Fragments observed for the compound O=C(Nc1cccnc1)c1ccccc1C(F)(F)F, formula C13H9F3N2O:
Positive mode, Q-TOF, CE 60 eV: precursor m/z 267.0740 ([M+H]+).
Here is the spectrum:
75.023:3[C6H3+] 78.035:18 95.030:14 125.020:7 125.039:2 145.026:100[C7H4F3+] 152.050:6 153.047:3 173.021:4[C8H4F3O+] 179.061:7[C12H7N2+]
Collision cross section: 155.5
